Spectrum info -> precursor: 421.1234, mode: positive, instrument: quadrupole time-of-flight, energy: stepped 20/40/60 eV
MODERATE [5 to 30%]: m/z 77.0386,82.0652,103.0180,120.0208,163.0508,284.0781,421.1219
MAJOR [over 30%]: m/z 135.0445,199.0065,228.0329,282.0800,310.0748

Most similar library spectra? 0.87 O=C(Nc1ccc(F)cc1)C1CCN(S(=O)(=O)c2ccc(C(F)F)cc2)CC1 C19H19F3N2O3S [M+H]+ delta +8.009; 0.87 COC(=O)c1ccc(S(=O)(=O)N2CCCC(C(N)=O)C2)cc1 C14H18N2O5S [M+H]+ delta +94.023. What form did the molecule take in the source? [M+H]+. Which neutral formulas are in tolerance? C14H21ClN6O7 (+0.2 ppm), C20H21FN2O5S (+1.4 ppm), C10H16F4N8O6 (+7.7 ppm); 235 CHNOPSFCl formulas within 10 ppm. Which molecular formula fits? C20H21FN2O5S. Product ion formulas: 310.0748 C14H16NO5S+; 282.0800 C13H16NO4S+; 228.0329 C9H10NO4S+; 199.0065 C8H7O4S+; 135.0445 C8H7O2+. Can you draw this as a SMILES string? COC(=O)c1ccc(S(=O)(=O)N2CCC(C(=O)Nc3ccc(F)cc3)CC2)cc1.
